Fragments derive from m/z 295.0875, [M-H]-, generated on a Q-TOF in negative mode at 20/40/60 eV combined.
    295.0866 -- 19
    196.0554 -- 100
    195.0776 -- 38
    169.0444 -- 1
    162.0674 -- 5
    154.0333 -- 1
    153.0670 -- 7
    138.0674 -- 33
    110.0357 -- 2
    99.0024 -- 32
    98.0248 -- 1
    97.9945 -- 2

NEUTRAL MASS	296.0943
FORMULA	C12H16N4O3S
FRAGMENTS	196.0554 C8H10N3OS-; 195.0776 C9H11N2O3-; 153.0670 C7H9N2O2-; 138.0674 C6H8N3O-; 99.0024 C3H3N2S-
SMILES	N(C(=O)C1CCCN1C(=O)CNC(C)=O)c1nccs1
